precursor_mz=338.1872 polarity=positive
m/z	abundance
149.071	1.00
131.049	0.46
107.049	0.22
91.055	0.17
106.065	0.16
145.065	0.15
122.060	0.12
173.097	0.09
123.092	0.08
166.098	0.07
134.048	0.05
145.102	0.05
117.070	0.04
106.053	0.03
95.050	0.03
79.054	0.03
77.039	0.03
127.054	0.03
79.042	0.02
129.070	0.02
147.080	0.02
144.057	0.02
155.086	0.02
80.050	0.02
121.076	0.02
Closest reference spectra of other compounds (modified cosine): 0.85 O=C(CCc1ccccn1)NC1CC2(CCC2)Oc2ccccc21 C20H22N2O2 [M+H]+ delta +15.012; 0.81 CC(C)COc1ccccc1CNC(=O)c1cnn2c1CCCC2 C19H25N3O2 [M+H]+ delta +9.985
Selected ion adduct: [M+H]+
What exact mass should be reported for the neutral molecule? 337.1790
Which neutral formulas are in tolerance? C20H23N3O2 (+2.7 ppm), C19H28ClNO2 (-2.8 ppm), C17H27N3O2S (-7.3 ppm), C15H21F2N7 (-8.1 ppm); 30 CHNOPSFCl formulas within 10 ppm
Assigned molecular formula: C20H23N3O2
Fingerprint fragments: 91.055 = benzyl/tropylium
Structure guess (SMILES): CC(NC(=O)NC1CC2(CCC2)Oc2ccccc21)c1cccnc1
Which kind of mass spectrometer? Bruker timsTOF Pro 2
CE: 40 eV
CCS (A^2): 184.9
